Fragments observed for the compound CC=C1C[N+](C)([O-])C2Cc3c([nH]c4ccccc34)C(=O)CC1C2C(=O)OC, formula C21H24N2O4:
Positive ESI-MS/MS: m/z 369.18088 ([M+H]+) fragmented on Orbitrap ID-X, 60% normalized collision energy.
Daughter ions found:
(81.06956 0.20) (130.06494 1.00) (154.06494 0.45) (167.07285 0.20) (168.08075 0.21) (178.08648 0.19) (180.08102 0.38) (180.10206 0.48)
(204.08090 0.37) (205.08877 0.54) (206.09664 0.39) (217.08897 0.18) (218.09671 0.32) (219.10461 0.52) (220.11234 0.57) (233.08389 0.34)
(234.12793 0.36) (244.11223 0.18) (247.09928 0.29) (248.10715 0.25)
